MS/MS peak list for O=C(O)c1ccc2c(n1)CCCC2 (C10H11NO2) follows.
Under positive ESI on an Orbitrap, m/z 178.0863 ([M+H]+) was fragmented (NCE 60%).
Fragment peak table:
m/z:79.0540, height:25;
m/z:104.0493, height:27;
m/z:105.0697, height:62;
m/z:115.0541, height:42;
m/z:117.0572, height:100;
m/z:130.0651, height:20;
m/z:132.0807, height:45;
m/z:150.0914, height:27
